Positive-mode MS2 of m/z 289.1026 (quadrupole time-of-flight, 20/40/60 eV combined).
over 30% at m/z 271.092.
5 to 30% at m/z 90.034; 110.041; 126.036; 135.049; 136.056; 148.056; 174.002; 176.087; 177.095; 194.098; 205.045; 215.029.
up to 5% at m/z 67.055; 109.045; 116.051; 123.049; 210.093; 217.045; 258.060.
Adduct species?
[M+H]+
Formula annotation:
C12H17FN2O3S
Any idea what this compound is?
3-fluoro-4-[(2-hydroxycyclopentyl)amino]-N-methylbenzene-1-sulfonamide
Canonical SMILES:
CNS(=O)(=O)c1ccc(NC2CCCC2O)c(F)c1
